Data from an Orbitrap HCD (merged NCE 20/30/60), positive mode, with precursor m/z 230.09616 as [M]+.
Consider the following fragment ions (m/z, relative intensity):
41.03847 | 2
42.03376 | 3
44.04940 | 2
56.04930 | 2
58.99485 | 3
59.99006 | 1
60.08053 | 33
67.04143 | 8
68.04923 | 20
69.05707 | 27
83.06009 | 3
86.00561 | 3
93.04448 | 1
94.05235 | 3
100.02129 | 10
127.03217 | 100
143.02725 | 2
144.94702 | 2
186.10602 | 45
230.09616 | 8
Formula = C9H16N3O2S+
Smiles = C[N+](C)(C)C(Cc1c[nH]c(=S)[nH]1)C(=O)O
Name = trimethyl-[(2S)-1-oxidanyl-1-oxidanylidene-3-(2-sulfanylidene-1,3-dihydroimidazol-4-yl)propan-2-yl]azanium
